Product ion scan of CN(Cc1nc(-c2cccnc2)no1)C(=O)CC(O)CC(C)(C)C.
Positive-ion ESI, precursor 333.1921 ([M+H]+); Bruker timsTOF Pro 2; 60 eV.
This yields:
- low abundance (0-5%): 120.057 [C6H6N3+]
- less abundant (5-30%): 78.035 [C5H4N+],121.040,148.051 [C7H6N3O+]
- abundant (30-100%): 105.046
Collision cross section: 183.1
